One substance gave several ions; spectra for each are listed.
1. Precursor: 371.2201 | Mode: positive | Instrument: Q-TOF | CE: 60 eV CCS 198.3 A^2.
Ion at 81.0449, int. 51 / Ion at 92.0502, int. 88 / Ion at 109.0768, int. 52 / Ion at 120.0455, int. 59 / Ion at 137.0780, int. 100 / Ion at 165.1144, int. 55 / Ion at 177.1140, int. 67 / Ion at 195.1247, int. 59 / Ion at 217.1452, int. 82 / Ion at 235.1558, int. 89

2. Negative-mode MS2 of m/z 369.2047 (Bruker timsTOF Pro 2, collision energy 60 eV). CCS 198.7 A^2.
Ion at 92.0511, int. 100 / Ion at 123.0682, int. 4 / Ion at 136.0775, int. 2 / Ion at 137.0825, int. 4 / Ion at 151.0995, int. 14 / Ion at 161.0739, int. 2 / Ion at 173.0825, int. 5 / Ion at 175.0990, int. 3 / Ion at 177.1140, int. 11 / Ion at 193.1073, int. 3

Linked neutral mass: 370.2128 from 371.2201 as [M+H]+; 370.2120 from 369.2047 as [M-H]-
{"formula": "C19H26N6O2", "fragments": "from the [M+H]+ precursor, 235.1558 C12H19N4O+, 217.1452 C12H17N4+, 195.1247 C9H15N4O+, 177.1140 C9H13N4+, 92.0502 C6H6N+", "smiles": "CCN(C)c1cc(N2CC(O)CC2CNC(=O)c2ccnc(C)c2)ncn1"}
